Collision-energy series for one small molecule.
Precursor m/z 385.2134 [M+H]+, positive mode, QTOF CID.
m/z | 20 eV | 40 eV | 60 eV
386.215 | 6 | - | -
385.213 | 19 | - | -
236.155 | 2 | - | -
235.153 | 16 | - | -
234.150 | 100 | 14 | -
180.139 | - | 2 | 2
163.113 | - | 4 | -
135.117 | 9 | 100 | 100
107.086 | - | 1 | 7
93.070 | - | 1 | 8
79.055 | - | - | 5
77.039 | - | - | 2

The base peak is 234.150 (C14H20NO2+) when the collision energy is low and 135.117 (C10H15+) when it is high.
Question: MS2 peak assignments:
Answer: 234.150 C14H20NO2+, 135.117 C10H15+
Question: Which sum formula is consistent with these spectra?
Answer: C22H28N2O4
Question: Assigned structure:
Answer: C(=O)(OC)c1cccc(NC(=O)CCNC(=O)C23CC4CC(CC(C4)C2)C3)c1
